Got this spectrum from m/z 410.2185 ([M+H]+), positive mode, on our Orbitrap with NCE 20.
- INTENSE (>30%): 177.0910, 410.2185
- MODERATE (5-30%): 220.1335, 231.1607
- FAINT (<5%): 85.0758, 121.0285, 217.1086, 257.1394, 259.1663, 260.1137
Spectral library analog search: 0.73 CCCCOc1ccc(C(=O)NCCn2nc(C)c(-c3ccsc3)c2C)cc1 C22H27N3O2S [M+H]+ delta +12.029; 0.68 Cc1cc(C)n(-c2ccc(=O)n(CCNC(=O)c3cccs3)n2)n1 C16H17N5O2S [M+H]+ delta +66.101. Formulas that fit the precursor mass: C22H27N5O3 (-0.4 ppm), C13H29FN9O3P (-0.7 ppm), C16H32ClF4N3O2 (-1.7 ppm); 34 CHNOPSFCl formulas within 5 ppm. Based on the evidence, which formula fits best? C22H27N5O3. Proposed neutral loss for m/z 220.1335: C9H10N4O. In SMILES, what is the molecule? CCCCOc1ccc(C(=O)NCCn2nc(-n3nc(C)cc3C)ccc2=O)cc1.
